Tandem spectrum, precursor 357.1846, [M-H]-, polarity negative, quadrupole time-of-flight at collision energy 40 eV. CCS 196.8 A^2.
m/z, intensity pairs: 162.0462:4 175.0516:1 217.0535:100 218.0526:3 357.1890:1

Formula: C18H23FN6O
Smiles: C1CC2(CCN(C)C2)CN1C(=O)NCc1nc(-c2ccc(F)cc2)n[nH]1
